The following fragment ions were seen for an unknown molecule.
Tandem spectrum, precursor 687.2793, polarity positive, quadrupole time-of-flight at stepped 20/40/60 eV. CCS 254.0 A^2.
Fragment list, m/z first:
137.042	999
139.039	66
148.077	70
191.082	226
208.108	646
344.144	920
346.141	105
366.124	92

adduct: [2M+H]+
formula: C18H21N3O2S
smiles: CNC(=O)c1ccc(CNC(=O)NC2CCCc3sccc32)cc1
